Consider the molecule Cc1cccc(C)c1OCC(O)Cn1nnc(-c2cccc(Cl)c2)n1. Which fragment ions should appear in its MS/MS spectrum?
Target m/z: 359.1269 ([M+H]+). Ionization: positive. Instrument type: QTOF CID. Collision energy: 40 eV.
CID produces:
abundant (30-100%):
105.0705 [C8H9+] 121.0653 [C8H9O+] 133.1018 [C10H13+] 138.0112 153.0221 181.0280 [C7H6ClN4+]
less abundant (5-30%):
77.0390 [C6H5+] 89.0392 [C7H5+] 91.0550 [C7H7+] 118.0530 124.0083 125.0160 [C7H6Cl+] 131.0857 [C10H11+] 135.0812 [C9H11O+] 138.9948 143.0862 [C11H11+] 146.0734 161.0971 [C11H13O+]
